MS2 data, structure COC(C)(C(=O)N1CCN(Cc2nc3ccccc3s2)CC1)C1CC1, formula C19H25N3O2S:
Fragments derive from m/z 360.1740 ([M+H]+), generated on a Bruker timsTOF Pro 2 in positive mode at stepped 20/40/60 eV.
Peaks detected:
large at m/z 148.0220, 193.1340, 328.1489.
medium at m/z 95.0497, 99.0815, 138.0918, 230.0641, 260.0857.
